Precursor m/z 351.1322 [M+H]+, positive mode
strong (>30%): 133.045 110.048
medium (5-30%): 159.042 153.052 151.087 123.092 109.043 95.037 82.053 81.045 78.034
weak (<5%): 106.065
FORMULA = C18H17F3N2O2
PRECURSOR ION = C18H18F3N2O2+
NAME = 1-{3-methyl-1H,2H,3H-pyrido[2,3-b][1,4]oxazin-1-yl}-3-[2-(trifluoromethyl)phenyl]propan-1-one
SMILES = C1C(C)Oc2ncccc2N1C(=O)CCc1ccccc1C(F)(F)F
INSTRUMENT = Bruker timsTOF Pro 2
COLLISION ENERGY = 60 eV
CCS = 173.9
